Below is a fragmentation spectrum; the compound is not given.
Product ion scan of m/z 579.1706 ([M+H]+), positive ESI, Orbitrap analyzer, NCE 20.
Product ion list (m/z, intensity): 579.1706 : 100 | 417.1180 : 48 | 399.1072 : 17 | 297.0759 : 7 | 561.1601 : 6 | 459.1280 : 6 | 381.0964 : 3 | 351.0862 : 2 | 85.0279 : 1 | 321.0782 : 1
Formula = C27H30O14
Smiles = O=c1c(-c2ccc(OC3OC(CO)C(O)C(O)C3O)cc2)coc2c(C3OC(CO)C(O)C(O)C3O)c(O)ccc12
